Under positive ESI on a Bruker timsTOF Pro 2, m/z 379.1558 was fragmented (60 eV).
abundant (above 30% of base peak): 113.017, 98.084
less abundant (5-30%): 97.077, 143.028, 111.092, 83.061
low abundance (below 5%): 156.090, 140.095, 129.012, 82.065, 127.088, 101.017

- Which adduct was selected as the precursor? [M+H]+
- What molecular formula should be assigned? C16H22N6O3S
- Identify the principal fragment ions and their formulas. 143.028 C5H7N2OS+, 113.017 C4H5N2S+, 111.092 C6H11N2+, 98.084 C5H10N2+, 97.077 C5H9N2+
- Proposed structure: CN1CCN(C(=O)COCc2nnc(C)s2)CC1c1nc(C2CC2)no1
